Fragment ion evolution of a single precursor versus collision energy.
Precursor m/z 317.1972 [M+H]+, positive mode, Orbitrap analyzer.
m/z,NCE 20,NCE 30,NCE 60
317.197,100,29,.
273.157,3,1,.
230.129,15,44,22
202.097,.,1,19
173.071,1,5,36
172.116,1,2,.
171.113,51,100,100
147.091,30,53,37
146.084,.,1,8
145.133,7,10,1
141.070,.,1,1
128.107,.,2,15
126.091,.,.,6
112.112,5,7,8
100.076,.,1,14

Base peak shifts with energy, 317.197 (C17H25N4O2+) first, then 171.113 (C8H15N2O2+) at the top of the ramp.
{"formula": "C17H24N4O2", "smiles": "Cn1cc(NC(=O)NCCCN2CCOCC2)c2ccccc21"}
